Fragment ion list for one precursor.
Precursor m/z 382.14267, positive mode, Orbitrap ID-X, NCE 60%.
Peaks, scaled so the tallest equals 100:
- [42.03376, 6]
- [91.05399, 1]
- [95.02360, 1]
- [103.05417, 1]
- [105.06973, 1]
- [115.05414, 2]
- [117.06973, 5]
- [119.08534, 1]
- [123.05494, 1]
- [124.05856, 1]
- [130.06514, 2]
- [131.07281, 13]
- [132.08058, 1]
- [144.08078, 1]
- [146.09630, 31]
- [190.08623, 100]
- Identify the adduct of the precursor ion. [M+H]+
- Ion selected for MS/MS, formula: C17H24N3O5S+
- Mass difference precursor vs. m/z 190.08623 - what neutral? C6H12N2O3S
- Composition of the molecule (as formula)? C17H23N3O5S
- Anyone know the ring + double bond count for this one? 8
- SMILES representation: COC(=O)N1CCc2ccccc2C1C(=O)N1CCN(S(C)(=O)=O)CC1
